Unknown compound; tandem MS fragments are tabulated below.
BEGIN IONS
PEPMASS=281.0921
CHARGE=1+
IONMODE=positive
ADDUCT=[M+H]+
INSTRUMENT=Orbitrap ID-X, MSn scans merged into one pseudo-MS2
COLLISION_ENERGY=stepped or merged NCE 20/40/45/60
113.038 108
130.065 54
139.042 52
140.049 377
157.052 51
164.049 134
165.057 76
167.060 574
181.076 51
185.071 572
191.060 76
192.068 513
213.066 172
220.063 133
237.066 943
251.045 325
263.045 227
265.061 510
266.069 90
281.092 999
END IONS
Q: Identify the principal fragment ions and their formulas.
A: 266.069 C15H10N2O3+; 265.061 C15H9N2O3+; 251.045 C14H7N2O3+; 237.066 C14H9N2O2+; 220.063 C14H8N2O+; 192.068 C13H8N2+; 191.060 C13H7N2+
Q: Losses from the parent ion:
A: CH3 (a methyl radical) to 266.069
Q: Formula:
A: C16H12N2O3
Q: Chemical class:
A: Alkaloids and derivatives / Indolonaphthyridine alkaloids
Q: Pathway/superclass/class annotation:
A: Alkaloids / Tryptophan alkaloids
Q: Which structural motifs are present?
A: methoxy; benzene ring; pyridine; indole
Q: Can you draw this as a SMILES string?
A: COc1c(OC)c2nccc3c4ccccc4n(c1=O)c23
Q: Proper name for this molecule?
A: 4,5-DIMETHOXYCANTHIN-6-ONE
